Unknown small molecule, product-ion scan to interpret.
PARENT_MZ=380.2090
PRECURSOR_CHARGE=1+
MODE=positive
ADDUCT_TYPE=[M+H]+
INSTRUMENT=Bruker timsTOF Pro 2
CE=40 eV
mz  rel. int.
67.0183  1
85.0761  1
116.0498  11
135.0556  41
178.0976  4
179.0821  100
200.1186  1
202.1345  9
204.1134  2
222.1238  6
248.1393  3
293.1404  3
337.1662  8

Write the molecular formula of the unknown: C21H25N5O2. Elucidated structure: CC1Cc2c(C(=O)N3CCN(Cc4ccc(C#N)cc4)CC3)n[nH]c2C(C)O1.
